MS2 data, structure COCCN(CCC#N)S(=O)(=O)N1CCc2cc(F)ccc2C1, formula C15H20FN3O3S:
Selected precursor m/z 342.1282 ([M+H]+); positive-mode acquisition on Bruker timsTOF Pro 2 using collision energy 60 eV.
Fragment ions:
        mz  Abundance annotation
   77.0387         11      C6H5+
   95.0293          6     C6H4F+
  103.0544         30      C8H7+
  108.0375          7     C7H5F+
  109.0447          6     C7H6F+
  123.0609         17     C8H8F+
  130.0654         20     C9H8N+
  133.0453         14     C9H6F+
  135.0482        100
  148.0561         20    C9H7FN+
  149.0634         10
  150.0717         48    C9H9FN+
CCS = 168.3
